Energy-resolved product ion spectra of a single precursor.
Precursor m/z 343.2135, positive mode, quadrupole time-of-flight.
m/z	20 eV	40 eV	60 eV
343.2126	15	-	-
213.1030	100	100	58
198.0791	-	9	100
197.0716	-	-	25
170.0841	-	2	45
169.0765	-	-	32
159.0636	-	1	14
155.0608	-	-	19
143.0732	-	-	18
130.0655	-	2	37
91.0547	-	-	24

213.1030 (C13H13N2O+) is most intense at low collision energy but is overtaken by 198.0791 (C12H10N2O+) at high collision energy.
How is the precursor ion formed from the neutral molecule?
[M+H]+
Major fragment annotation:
213.1030 C13H13N2O+; 198.0791 C12H10N2O+; 197.0716 C12H9N2O+; 170.0841 C11H10N2+; 169.0765 C11H9N2+; 155.0608 C10H7N2+; 91.0547 C7H7+
Identify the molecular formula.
C19H26N4O2
Annotated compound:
(3S,4S)-4-(dimethylamino)-1-[5-ethyl-1-(2-methylphenyl)-1H-pyrazole-4-carbonyl]pyrrolidin-3-ol
Canonical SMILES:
c1nn(-c2ccccc2C)c(CC)c1C(=O)N1CC(O)C(N(C)C)C1
